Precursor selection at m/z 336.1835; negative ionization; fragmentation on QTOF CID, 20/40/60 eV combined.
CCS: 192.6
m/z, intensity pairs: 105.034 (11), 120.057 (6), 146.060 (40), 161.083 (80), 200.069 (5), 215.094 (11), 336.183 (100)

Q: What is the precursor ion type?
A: [M-H]-
Q: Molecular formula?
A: C19H23N5O
Q: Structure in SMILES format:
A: Cc1nn(C)c2ncc(NC(=O)C(C)N(C)Cc3ccccc3)cc12
